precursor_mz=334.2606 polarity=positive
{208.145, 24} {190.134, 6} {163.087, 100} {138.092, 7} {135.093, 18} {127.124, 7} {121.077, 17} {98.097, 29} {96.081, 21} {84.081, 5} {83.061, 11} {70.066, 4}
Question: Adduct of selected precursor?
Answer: [M+H]+
Question: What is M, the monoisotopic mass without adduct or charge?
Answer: 333.2529
Question: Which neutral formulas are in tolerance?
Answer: C18H31N5O (+1.4 ppm), C15H32FN5O2 (-2.0 ppm), C16H36N3O2P (-3.6 ppm), C15H35N5OS (-8.7 ppm); 8 CHNOPSFCl formulas within 10 ppm
Question: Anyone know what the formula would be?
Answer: C18H31N5O
Question: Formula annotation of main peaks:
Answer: 208.145 C11H18N3O+; 163.087 C9H11N2O+; 135.093 C8H11N2+; 98.097 C6H12N+; 96.081 C6H10N+
Question: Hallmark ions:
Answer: 84.081 = tetrahydropyridinium (piperidine type)
Question: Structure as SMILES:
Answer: CCN1C(=O)CCC(CNC2CCN(C)CC2)C1c1nccn1C
Question: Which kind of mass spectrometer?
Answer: Bruker timsTOF Pro 2
Question: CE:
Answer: 40 eV
Question: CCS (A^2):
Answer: 177.7
